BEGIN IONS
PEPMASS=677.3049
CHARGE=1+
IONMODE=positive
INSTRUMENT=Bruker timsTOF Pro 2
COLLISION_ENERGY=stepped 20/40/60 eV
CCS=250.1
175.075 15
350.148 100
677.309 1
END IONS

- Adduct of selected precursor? [2M+Na]+
- Which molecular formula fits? C18H21N3O3
- Give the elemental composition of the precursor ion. C36H42N6NaO6+
- Assign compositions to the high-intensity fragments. 350.148 C18H21N3NaO3+; 175.075 C11H11O2+
- Propose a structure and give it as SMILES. Cc1nc(C2CCCN2C(=O)c2cccc3c2OC(C)C3C)no1
